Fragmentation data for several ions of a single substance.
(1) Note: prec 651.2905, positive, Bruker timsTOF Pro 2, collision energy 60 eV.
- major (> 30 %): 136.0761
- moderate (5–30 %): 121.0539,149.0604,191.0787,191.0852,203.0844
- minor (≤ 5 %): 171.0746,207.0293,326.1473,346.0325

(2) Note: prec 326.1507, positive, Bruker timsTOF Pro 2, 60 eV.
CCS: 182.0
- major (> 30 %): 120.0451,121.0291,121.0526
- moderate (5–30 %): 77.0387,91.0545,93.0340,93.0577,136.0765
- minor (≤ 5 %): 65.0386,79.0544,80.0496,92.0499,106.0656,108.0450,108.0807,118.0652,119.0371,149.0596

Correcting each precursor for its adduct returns 325.1416 from 651.2905 as [2M+H]+; 325.1434 from 326.1507 as [M+H]+.
{"formula": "C18H19N3O3", "fragments": "from the [2M+H]+ precursor, 136.0761 C8H10NO+; 121.0539 C7H7NO+", "smiles": "CCOc1ccc(-c2nnc(CNc3ccccc3OC)o2)cc1"}
